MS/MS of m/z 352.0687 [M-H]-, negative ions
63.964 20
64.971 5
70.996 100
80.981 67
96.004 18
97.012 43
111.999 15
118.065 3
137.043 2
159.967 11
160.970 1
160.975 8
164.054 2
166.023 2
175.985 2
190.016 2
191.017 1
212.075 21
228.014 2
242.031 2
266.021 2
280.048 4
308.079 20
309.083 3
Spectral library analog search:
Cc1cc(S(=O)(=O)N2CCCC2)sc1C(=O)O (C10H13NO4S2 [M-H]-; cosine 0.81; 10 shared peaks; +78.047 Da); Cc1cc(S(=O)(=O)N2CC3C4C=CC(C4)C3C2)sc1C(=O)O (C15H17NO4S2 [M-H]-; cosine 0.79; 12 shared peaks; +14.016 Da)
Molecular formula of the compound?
C16H19NO4S2
Structure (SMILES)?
Cc1cc(S(=O)(=O)N2CC3C4C=CC(CC4)C3C2)sc1C(=O)O
Which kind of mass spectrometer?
Bruker timsTOF Pro 2
Collision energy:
60 eV
CCS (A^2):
180.3
